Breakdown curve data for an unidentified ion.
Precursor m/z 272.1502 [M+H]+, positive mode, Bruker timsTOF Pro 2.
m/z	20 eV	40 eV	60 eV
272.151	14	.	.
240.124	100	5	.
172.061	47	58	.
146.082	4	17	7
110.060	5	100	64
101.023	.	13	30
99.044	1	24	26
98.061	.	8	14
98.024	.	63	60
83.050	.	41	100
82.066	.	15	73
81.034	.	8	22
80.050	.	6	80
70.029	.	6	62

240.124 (C12H18NO4+) rules the low-energy spectrum, and 83.050 (C5H7O+) rules the high-energy one.
Q: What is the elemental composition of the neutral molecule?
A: C13H21NO5
Q: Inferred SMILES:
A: C1CN(C(=O)CC2(OC)CCC2)CCC1(O)C(=O)O
